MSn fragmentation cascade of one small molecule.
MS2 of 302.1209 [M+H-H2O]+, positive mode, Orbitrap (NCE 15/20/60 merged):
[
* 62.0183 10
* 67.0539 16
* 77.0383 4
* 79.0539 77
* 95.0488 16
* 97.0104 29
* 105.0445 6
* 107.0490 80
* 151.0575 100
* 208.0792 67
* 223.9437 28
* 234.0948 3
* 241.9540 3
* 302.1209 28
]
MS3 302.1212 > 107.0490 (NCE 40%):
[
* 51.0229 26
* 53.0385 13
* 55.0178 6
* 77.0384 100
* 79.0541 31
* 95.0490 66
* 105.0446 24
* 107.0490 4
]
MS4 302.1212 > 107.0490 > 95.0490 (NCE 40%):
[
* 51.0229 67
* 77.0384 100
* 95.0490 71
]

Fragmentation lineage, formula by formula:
C17H20NO2S+ -(C10H13NOS)-> C7H7O+ -(C)-> C6H7O+
Question: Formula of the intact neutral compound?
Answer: C17H21NO3S
Question: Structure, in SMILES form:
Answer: O=C(NCCC(O)c1ccco1)C1(c2cccs2)CCCC1
